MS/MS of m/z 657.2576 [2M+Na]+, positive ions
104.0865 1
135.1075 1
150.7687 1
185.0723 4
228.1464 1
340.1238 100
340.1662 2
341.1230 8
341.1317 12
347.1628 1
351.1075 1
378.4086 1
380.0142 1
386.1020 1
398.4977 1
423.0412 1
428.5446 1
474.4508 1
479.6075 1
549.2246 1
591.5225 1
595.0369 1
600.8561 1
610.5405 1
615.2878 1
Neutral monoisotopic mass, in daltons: 317.1340
Formula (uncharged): C17H17F2N3O
Which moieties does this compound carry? amide, aniline nitrogen, benzene ring, pyridine, aryl fluoride
Connectivity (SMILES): O=C(c1ncc(F)cc1F)N1CC(C)CN(C)c2ccccc21
MS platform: Bruker timsTOF Pro 2
Energy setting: 60 eV
CCS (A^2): 249.7
